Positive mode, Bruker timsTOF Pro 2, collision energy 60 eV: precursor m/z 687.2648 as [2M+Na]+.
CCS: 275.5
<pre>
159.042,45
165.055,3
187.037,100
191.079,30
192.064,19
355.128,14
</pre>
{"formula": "C17H20N2O5", "groups": "carboxylic acid; amide; methoxy; benzene ring", "smiles": "COc1ccc(C(NC(=O)c2cc(C(C)(C)C)on2)C(=O)O)cc1"}
